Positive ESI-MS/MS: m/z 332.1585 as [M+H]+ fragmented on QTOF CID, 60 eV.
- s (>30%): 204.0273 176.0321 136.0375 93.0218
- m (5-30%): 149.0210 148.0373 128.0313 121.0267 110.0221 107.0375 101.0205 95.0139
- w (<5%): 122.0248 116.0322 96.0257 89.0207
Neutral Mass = 331.1508
Formula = C15H20F3N3O2
Groups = amide; tertiary amine; pyridine; piperazine; trifluoromethyl
Smiles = CC1CN(C(=O)c2ccc(OCC(F)(F)F)nc2)CC(C)N1C
Name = (2R,6S)-1,2,6-trimethyl-4-[6-(2,2,2-trifluoroethoxy)pyridine-3-carbonyl]piperazine
